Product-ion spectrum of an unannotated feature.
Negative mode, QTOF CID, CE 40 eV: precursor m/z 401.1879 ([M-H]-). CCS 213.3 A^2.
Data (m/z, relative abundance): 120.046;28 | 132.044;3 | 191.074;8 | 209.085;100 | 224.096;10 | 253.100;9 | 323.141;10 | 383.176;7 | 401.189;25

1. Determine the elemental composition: C25H26N2O3
2. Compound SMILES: Cc1ccc(C(=O)NCc2ccc(OC(C)C)cc2)cc1NC(=O)c1ccccc1
3. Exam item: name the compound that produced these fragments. 3-benzamido-4-methyl-N-{[4-(propan-2-yloxy)phenyl]methyl}benzamide
